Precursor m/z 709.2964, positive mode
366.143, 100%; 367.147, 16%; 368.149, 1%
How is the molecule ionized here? [2M+Na]+. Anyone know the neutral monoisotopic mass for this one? 343.1532. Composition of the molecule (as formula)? C18H21N3O4. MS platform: Bruker timsTOF Pro 2. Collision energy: 40 eV. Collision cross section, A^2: 250.5.
